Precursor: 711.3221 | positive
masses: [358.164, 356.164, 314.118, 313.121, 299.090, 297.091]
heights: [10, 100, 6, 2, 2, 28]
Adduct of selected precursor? [2M+H]+. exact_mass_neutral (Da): 355.1566. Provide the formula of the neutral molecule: C16H25N3O4S. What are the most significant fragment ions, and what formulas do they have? 356.164 C16H26N3O4S+. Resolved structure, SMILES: CC(C)NS(=O)(=O)c1ccc(OCC(=O)N2CCN(C)CC2)cc1. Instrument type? Bruker timsTOF Pro 2. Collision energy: 20/40/60 eV combined. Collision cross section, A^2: 258.9.
